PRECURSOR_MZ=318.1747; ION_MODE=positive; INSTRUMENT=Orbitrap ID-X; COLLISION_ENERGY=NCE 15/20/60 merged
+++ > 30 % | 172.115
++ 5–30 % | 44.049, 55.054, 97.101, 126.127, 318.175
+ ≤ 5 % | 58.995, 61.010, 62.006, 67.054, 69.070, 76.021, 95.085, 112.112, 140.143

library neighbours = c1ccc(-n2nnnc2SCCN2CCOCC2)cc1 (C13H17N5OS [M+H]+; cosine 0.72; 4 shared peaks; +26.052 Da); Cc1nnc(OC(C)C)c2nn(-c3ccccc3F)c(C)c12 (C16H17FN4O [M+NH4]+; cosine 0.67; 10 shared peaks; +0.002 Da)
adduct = [M+H]+
candidate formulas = C16H23N5S (0.0 ppm), C11H26F2N3O3P (-1.8 ppm), C14H25FN3O2P (+1.8 ppm), C13H24FN5OS (-3.6 ppm), C18H24ClN3 (+4.9 ppm); 11 CHNOPSFCl formulas within 5 ppm
formula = C16H23N5S
fragments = 172.115 C9H18NS+; 126.127 C8H16N+; 97.101 C7H13+; 55.054 C4H7+; 44.049 C2H6N+
smiles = c1ccc(-n2nnnc2SCCNCC2CCCCC2)cc1
